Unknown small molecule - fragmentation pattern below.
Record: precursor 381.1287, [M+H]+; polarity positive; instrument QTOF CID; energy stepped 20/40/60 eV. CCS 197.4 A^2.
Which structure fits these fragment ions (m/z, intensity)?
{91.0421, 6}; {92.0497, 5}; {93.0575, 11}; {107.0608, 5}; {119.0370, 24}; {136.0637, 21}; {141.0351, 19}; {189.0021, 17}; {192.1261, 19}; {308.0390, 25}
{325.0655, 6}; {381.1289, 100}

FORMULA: C18H21FN2O4S
NAME: 4-(2-fluoro-4-methoxybenzenesulfonamido)-N-(2-methylpropyl)benzamide
SMILES: COc1ccc(S(=O)(=O)Nc2ccc(C(=O)NCC(C)C)cc2)c(F)c1
